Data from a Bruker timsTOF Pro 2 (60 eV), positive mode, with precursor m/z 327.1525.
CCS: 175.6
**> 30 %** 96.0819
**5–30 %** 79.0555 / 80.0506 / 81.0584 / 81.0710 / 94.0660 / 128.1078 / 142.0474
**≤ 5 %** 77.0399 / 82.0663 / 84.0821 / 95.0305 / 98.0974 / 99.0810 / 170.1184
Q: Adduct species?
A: [M+H]+
Q: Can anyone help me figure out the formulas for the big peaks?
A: 142.0474 C7H6F2N+, 128.1078 C7H14NO+, 96.0819 C6H10N+, 81.0710 C6H9+, 81.0584 C5H7N+
Q: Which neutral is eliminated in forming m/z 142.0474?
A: C9H15NO3
Q: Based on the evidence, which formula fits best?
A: C16H20F2N2O3
Q: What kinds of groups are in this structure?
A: ester; amide; methoxy; tertiary amine; benzene ring; piperidine; aryl fluoride
Q: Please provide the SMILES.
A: COC(=O)CC1CCCCN1CC(=O)Nc1cc(F)ccc1F
